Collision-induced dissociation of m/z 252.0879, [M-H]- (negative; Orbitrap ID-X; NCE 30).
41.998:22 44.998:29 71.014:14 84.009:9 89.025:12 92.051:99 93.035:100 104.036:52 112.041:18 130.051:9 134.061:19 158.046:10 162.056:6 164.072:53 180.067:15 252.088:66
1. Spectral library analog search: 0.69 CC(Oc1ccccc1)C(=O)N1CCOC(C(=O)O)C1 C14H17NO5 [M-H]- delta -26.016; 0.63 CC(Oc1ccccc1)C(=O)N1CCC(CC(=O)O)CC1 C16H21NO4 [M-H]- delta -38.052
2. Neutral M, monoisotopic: 253.0950
3. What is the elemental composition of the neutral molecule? C12H15NO5
4. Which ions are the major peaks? 164.072 C9H10NO2-, 104.036 C3H6NO3-, 93.035 C6H5O-, 44.998 CHO2-, 41.998 CNO-
5. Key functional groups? carboxylic acid, amide, alcohol, benzene ring
6. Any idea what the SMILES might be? CC(Oc1ccccc1)C(=O)NCC(O)C(=O)O
